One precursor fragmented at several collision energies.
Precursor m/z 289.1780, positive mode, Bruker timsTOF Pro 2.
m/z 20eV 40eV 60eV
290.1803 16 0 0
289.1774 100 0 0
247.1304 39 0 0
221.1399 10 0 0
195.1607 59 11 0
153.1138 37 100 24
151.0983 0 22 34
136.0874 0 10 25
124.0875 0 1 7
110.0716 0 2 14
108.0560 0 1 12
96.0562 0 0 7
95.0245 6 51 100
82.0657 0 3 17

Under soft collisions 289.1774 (C14H21N6O+) leads; under hard collisions 95.0245 (C4H3N2O+) leads.
1. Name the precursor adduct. [M+H]+
2. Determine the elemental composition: C14H20N6O
3. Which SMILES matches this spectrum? CC(C)n1cnnc1C1CCN(C(=O)c2cn[nH]c2)CC1
4. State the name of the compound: 4-[4-(propan-2-yl)-4H-1,2,4-triazol-3-yl]-1-(1H-pyrazole-4-carbonyl)piperidine
